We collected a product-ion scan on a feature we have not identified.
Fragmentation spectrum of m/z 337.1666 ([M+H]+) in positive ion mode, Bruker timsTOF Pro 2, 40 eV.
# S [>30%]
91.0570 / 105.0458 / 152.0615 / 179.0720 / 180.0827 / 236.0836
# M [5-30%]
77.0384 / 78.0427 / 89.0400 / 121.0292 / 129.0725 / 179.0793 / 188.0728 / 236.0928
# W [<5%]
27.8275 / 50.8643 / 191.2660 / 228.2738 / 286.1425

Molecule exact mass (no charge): 336.1586. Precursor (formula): C19H21N4O2+. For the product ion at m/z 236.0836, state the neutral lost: C5H11NO. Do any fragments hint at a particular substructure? 77.0384 = phenyl. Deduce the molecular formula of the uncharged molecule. C19H20N4O2. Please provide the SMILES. O=C(NC1CCOCC1)c1ccc(Cn2nnc3ccccc32)cc1.
